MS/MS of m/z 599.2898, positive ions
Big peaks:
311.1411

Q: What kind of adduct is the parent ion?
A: [2M+Na]+
Q: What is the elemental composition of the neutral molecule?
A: C13H24N2O3S
Q: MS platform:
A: Bruker timsTOF Pro 2
Q: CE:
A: 40 eV
Q: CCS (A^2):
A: 236.1
